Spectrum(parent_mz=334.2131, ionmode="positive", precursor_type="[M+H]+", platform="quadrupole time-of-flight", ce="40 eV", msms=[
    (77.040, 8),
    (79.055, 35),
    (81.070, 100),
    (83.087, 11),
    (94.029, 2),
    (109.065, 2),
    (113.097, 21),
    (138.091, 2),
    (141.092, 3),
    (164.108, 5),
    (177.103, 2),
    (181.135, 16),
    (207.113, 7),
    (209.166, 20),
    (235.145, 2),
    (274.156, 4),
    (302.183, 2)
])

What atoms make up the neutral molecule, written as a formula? C18H27N3O3. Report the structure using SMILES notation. COCCC1(C(=O)N2CCC(NC(=O)c3ccc[nH]3)CC2)CCC1.
